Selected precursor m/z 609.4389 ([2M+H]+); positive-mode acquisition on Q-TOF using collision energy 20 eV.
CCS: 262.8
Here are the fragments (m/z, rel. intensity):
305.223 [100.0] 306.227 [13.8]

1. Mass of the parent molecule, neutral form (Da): 304.2151
2. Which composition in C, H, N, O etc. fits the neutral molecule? C18H28N2O2
3. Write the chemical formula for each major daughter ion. 305.223 C18H29N2O2+
